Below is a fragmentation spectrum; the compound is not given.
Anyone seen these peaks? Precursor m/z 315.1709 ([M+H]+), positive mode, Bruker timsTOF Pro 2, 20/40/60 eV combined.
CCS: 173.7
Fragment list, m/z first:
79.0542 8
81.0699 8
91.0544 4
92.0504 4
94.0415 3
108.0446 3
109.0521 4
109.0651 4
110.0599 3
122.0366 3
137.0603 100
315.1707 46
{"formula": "C18H22N2O3", "smiles": "CC(C)c1occc1C(=O)N1CCC(OCc2ccncc2)C1"}
